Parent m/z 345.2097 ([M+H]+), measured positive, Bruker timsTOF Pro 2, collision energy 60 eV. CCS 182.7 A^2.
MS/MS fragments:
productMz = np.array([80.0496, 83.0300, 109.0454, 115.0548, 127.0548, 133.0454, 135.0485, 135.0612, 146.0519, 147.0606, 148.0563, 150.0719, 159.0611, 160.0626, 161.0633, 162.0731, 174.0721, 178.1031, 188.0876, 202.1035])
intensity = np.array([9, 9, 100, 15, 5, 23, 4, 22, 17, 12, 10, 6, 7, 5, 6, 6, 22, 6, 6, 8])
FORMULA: C19H25FN4O
SMILES: CC(C)CCn1cc(C(=O)N2CCCC2Cc2ccc(F)cc2)nn1
